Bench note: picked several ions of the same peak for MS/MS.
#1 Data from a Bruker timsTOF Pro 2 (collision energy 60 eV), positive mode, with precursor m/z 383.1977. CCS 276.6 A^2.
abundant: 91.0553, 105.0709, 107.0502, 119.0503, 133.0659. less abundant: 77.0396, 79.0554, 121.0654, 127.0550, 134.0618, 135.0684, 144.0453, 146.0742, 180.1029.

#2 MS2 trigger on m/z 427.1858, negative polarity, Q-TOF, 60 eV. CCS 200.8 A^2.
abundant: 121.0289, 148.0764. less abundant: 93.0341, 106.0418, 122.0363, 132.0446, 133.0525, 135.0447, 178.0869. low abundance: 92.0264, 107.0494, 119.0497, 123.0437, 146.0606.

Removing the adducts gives 382.1904 from 383.1977 as [M+H]+; 382.1876 from 427.1858 as [M+HCOO]-.
Formula: C22H26N2O4
Fragments: from the [M+HCOO]- precursor, 178.0869 C10H12NO2-; 148.0764 C9H10NO-; 122.0363 C7H6O2-; 121.0289 C7H5O2-; 106.0418 C7H6O-
Smiles: O=C(NCc1ccccc1OCC1CC1)N1CCOC(c2cccc(O)c2)C1
